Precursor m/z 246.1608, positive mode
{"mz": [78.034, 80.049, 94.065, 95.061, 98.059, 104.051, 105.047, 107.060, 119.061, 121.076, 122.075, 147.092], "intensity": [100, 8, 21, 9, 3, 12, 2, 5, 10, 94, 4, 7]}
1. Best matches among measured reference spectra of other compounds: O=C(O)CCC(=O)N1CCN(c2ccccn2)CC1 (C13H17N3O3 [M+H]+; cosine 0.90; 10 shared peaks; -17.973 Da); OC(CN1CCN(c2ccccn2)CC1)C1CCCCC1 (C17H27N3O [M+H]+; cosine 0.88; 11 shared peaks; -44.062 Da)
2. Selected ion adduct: [M+H]+
3. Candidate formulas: C14H19N3O (+2.9 ppm), C9H19F4N3 (+8.2 ppm), C7H16FN9 (+9.2 ppm); 6 CHNOPSFCl formulas within 10 ppm
4. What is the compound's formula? C14H19N3O
5. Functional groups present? amide; pyridine; piperazine
6. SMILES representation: O=C(C1CCC1)N1CCN(c2ccccn2)CC1
7. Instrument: Bruker timsTOF Pro 2
8. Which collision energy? 60 eV
9. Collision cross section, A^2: 156.3
